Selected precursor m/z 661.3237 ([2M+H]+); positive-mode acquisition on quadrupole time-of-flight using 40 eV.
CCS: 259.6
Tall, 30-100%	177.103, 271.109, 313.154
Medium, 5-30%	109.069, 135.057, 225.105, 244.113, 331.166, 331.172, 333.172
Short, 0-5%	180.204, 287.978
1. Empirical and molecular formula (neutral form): C18H22N2O4
2. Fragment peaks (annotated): 313.154 C18H21N2O3+, 271.109 C15H15N2O3+, 177.103 C10H13N2O+
3. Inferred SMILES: CC(C)Oc1ccc(C#N)cc1NC(=O)CC1(C(=O)O)CCCC1
